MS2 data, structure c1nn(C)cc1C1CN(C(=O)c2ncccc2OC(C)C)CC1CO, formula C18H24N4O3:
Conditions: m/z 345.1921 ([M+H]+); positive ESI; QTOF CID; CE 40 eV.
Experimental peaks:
s (> 30 %): 94.0291 [C5H4NO+]; 122.0241 [C6H4NO2+]; 147.0921 [C9H11N2+]; 151.0507 [C7H7N2O2+]; 153.1026 [C8H13N2O+]
m (5–30 %): 95.0609 [C5H7N2+]; 100.0763 [C5H10NO+]; 106.0655 [C7H8N+]; 120.0814 [C8H10N+]; 121.0764 [C7H9N2+]; 132.0684 [C8H8N2+]; 135.0921 [C8H11N2+]; 146.0607 [C9H8NO+]; 164.1189 [C9H14N3+]; 165.1025 [C9H13N2O+]; 182.1293 [C9H16N3O+]
Ion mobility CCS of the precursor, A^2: 186.1
